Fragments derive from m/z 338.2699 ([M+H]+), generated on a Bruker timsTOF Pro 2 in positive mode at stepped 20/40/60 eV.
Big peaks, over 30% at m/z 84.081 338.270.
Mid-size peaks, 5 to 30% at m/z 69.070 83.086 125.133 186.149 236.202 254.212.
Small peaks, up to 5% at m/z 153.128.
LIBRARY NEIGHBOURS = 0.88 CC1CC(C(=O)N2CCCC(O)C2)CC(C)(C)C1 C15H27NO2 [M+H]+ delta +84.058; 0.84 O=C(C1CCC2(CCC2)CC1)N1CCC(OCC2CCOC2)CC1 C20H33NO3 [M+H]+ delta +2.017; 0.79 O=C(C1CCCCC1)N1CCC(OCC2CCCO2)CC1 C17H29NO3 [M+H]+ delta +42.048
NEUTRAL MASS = 337.2617
CANDIDATE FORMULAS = C17H36FNO4 (-0.6 ppm), C13H35N7OS (+0.7 ppm), C20H35NO3 (+2.8 ppm), C18H32FN5 (-4.6 ppm); 9 CHNOPSFCl formulas within 10 ppm
FORMULA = C20H35NO3
DIAGNOSTIC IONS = 84.081 = tetrahydropyridinium (piperidine type)
SMILES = CC1CC(C(=O)N2CCC(OC3CCOCC3)CC2)CC(C)(C)C1
